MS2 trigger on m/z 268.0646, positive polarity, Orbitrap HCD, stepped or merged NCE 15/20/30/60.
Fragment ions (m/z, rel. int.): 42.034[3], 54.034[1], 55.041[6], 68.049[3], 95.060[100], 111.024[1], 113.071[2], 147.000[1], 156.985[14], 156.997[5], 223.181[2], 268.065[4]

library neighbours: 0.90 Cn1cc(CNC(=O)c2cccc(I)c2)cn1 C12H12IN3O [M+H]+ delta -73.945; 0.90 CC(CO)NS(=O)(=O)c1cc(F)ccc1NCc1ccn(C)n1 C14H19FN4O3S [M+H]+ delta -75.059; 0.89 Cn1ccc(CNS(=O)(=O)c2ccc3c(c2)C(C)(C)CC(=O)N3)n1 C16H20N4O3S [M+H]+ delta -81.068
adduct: [M+H]+
candidate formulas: C11H11FN3O2P (+0.1 ppm), C12H11ClFN3O (-0.5 ppm), C6H12F3NO7 (+2.8 ppm), C15H10ClN3 (+3.7 ppm), C9H12ClF2N3O2 (-4.8 ppm); 13 CHNOPSFCl formulas within 5 ppm
formula: C12H11ClFN3O
smiles: Cn1ccc(CNC(=O)c2ccc(F)cc2Cl)n1
